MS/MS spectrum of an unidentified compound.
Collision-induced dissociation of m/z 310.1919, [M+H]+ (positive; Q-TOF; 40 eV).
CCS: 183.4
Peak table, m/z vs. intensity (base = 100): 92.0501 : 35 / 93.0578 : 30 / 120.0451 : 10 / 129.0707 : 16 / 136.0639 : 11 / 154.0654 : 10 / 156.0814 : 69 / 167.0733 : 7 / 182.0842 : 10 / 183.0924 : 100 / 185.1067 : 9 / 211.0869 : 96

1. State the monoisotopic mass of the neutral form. 309.1841
2. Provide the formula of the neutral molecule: C19H23N3O
3. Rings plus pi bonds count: 10
4. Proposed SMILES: O=C(NC1CCCCC1)c1cccc(NCc2ccccn2)c1
